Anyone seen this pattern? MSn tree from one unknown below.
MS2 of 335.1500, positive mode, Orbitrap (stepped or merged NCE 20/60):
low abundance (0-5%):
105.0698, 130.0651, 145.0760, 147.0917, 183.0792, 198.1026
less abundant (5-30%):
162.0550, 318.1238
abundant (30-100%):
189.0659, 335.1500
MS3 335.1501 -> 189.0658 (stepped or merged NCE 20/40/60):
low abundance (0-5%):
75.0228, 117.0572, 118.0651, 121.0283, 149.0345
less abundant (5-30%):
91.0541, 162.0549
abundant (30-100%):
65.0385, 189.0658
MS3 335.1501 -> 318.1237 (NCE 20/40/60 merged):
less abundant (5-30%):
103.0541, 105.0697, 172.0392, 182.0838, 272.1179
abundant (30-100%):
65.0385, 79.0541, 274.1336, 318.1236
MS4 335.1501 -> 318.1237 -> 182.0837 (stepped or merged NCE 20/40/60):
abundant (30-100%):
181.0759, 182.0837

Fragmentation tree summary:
C19H19N4O2+ -(H3N)-> C19H16N3O2+ -(C7H6NO2)-> C12H10N2+
ADDUCT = [M+H]+
FORMULA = C19H18N4O2
SMILES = Cc1cc(C)cc(Nc2nccc(Nc3ccc(C(=O)O)cc3)n2)c1
